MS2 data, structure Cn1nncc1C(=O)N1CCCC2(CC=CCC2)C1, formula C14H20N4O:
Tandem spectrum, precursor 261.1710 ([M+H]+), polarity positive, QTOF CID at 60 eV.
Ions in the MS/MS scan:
77.0387 100
91.0544 92
79.0545 57
93.0703 34
81.0702 31
105.0703 23
122.0970 21
67.0546 13
CCS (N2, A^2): 160.6
